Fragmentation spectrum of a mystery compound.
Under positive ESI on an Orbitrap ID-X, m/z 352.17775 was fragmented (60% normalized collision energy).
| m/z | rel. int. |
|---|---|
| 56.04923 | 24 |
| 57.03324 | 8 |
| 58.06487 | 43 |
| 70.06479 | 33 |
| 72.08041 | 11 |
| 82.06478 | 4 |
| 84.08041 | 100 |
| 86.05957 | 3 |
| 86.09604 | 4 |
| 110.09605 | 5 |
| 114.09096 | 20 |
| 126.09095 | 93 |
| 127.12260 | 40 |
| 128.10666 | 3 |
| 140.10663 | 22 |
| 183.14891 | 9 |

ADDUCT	[M+H]+
NEUTRAL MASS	351.1714
PRECURSOR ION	C18H27ClN3O2+
FRAGMENTS	127.12260 C7H15N2+, 126.09095 C7H12NO+, 84.08041 C5H10N+, 70.06479 C4H8N+, 58.06487 C3H8N+
FORMULA	C18H26ClN3O2
RDBE	7
GROUPS	amide, tertiary amine, benzene ring, aryl chloride
SMILES	C1CN(C(C)C(=O)Nc2cccc(Cl)c2C)CCCN1C(=O)CC
